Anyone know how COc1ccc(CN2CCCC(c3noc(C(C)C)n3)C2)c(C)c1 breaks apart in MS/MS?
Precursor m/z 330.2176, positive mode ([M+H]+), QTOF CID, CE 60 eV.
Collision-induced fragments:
- Major, over 30%: 135.0809 [C9H11O+]
- Moderate, 5 to 30%: 77.0388 [C6H5+]; 79.0544 [C6H7+]; 91.0544 [C7H7+]; 103.0545 [C8H7+]; 105.0702 [C8H9+]
- Minor, up to 5%: 120.0572 [C6H6N3+]
CCS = 181.6
